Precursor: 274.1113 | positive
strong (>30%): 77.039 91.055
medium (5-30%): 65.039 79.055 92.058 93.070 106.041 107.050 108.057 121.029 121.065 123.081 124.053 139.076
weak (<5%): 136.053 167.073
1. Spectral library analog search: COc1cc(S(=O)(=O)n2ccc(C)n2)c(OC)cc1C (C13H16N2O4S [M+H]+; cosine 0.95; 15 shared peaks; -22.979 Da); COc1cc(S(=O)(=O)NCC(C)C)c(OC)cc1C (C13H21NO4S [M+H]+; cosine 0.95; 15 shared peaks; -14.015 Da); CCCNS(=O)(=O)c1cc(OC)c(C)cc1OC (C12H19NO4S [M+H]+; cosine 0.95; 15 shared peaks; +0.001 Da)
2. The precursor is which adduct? [M+H]+
3. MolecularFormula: C12H19NO4S
4. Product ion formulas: 139.076 C8H11O2+, 123.081 C8H11O+, 121.065 C8H9O+, 91.055 C7H7+, 77.039 C6H5+
5. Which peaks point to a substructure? 77.039 = phenyl
6. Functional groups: methoxy, sulfonamide, benzene ring
7. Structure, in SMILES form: COc1cc(S(=O)(=O)NC(C)C)c(OC)cc1C
8. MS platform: Bruker timsTOF Pro 2
9. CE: 40 eV
10. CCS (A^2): 158.6
